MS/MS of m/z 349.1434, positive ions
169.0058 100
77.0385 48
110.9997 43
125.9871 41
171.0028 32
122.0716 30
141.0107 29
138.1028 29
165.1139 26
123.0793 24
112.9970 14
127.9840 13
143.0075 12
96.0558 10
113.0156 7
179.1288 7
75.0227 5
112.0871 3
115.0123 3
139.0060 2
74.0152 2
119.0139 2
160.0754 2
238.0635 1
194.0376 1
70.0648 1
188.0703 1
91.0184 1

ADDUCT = [M+H]+
FORMULA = C17H21ClN4O2
FRAGMENTS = 169.0058 C8H6ClO2+, 141.0107 C7H6ClO+, 122.0716 C6H8N3+, 110.9997 C6H4Cl+, 77.0385 C6H5+
RDBE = 9
SMILES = COc1ccc(C(=O)N2CCn3c(C(C)C)nnc3C2C)cc1Cl
INSTRUMENT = Bruker timsTOF Pro 2
COLLISION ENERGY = 60 eV
CCS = 187.7
